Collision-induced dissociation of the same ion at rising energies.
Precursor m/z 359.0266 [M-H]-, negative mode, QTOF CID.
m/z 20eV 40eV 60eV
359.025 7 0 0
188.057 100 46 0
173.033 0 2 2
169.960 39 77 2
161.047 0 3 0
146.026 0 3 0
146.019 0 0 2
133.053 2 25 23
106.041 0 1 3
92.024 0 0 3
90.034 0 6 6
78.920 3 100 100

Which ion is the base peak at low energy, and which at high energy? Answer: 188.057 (C8H6N5O-) and 78.920 (Br-), respectively.
1. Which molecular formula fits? C14H13BrN6O
2. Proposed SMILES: Cn1ncc2c(NCC(=O)Nc3ccccc3Br)ncnc21
